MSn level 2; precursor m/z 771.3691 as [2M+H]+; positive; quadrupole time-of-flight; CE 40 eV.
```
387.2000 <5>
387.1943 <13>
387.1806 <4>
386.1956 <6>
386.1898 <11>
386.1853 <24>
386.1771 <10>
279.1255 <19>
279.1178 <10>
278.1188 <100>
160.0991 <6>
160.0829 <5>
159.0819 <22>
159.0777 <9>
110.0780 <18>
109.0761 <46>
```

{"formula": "C24H23N3O2", "fragments": "386.1853 C24H24N3O2+, 278.1188 C18H16NO2+, 159.0819 C11H11O+, 109.0761 C6H9N2+", "groups": "amide, benzene ring, pyridine", "smiles": "O=C(Nc1ccccc1C(=O)NCc1cccnc1)c1ccc(C2CCC2)cc1", "name": "4-cyclobutyl-N-(2-{[(pyridin-3-yl)methyl]carbamoyl}phenyl)benzamide"}
